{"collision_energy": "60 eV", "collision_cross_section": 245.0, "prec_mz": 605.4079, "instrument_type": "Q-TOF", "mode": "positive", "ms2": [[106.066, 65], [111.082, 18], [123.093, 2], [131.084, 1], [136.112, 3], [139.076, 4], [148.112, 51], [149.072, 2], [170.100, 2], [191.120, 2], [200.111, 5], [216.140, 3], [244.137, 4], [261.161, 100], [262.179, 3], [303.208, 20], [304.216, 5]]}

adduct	[2M+H]+
precursor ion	C36H53N4O4+
formula	C18H26N2O2
smiles	CC(C)Nc1cccc(CNC(=O)C2(C)CC3CCC2O3)c1
